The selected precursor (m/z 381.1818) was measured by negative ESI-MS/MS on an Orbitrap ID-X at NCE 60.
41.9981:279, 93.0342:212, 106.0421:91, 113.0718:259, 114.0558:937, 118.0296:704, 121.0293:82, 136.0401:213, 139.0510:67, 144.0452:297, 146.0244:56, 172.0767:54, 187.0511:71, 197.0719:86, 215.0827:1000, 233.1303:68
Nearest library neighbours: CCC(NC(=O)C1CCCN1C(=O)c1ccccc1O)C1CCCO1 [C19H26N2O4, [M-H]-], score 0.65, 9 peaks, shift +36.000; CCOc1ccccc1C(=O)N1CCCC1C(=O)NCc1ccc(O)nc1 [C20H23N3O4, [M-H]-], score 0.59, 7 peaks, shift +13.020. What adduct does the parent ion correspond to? [M-H]-. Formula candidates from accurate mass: C22H26N2O4 (-0.5 ppm), C13H28FN6O4P (-0.8 ppm), C19H33ClF2OS (-4.7 ppm); 35 CHNOPSFCl formulas within 5 ppm. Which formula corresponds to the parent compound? C22H26N2O4. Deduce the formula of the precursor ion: C22H25N2O4-. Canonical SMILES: CCOc1ccccc1C(=O)N1CCCC1C(=O)NCCc1ccc(O)cc1.
